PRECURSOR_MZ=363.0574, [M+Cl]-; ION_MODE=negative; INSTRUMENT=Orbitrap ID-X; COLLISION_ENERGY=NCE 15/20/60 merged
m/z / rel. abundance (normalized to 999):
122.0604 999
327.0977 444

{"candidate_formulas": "C17H16N2O3S (-0.5 ppm), C9H18ClFN6O2S (-1.4 ppm), C12H16F4N2O2S (+3.5 ppm), C19H17ClO3 (+4.2 ppm), C17H19ClF2S (+4.9 ppm); 40 CHNOPSFCl formulas within 5 ppm", "formula": "C17H16N2O3S", "rdbe": "11", "groups": "amide, alcohol, benzene ring, furan, thiazole", "smiles": "CC(O)(CNC(=O)c1csc(-c2ccccc2)n1)c1ccco1"}
